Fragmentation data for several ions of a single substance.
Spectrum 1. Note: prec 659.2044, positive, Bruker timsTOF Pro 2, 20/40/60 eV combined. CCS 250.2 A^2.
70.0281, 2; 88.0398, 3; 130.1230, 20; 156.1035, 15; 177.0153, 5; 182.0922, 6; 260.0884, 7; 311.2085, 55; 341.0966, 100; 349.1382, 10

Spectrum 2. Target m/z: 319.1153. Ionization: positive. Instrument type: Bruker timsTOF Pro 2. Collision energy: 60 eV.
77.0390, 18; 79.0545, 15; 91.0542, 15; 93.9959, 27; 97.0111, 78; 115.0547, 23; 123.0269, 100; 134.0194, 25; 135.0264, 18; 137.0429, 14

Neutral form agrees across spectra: 318.1076 from 659.2044 as [2M+Na]+, 318.1080 from 319.1153 as [M+H]+.
{"formula": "C13H22N2O3S2", "fragments": "from the [2M+Na]+ precursor, 341.0966 C13H22N2NaO3S2+", "smiles": "CC(C)N(C)S(=O)(=O)N1CC(CO)C(c2ccsc2)C1"}
